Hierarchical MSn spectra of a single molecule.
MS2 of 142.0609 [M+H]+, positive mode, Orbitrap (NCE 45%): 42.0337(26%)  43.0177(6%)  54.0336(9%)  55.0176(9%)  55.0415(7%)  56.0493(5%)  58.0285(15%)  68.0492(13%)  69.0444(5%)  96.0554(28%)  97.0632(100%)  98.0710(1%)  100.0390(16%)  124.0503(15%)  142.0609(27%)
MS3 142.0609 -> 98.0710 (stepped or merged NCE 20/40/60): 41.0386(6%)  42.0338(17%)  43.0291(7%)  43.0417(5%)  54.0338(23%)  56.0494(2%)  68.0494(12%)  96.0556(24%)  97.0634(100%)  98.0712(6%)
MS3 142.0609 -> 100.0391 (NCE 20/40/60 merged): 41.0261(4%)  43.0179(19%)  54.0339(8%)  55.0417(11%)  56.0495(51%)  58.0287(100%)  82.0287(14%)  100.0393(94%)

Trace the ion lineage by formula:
C5H8N3O2+ -(CO2)-> C4H8N3+
C5H8N3O2+ -(CH2N2)-> C4H6NO2+
1. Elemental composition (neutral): C5H7N3O2
2. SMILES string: OC(=O)Cc1cnnn1C
3. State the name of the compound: 2-(1-methyl-1H-1,2,3-triazol-5-yl)acetic acid
